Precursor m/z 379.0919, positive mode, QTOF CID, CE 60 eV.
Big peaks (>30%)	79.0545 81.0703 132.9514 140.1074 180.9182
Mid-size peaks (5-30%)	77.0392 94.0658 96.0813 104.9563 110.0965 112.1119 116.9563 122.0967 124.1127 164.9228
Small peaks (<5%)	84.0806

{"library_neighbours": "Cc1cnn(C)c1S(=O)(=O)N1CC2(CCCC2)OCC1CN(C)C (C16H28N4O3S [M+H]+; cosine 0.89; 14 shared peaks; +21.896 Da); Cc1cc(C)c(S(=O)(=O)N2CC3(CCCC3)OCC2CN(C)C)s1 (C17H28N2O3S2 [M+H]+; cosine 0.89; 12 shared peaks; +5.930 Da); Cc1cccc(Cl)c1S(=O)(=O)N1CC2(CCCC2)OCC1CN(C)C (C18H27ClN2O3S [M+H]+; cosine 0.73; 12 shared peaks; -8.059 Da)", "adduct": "[M+H]+", "formula": "C15H23ClN2O3S2", "rdbe": "5", "smiles": "S(=O)(=O)(c1sccc1Cl)N1CC2(CCCC2)OCC1CN(C)C"}
